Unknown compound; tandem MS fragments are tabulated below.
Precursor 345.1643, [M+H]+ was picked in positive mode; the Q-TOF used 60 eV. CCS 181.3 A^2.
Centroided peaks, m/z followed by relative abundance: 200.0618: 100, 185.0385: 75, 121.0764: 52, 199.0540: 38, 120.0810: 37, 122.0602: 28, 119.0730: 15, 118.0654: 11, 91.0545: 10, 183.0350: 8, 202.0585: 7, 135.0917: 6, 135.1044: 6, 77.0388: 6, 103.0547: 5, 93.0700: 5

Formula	C19H24N2O2S
Smiles	Cc1ccc(S(=O)(=O)NC2(c3ccccc3)CCC2)cc1N(C)C
Name	3-(dimethylamino)-4-methyl-N-(1-phenylcyclobutyl)benzene-1-sulfonamide
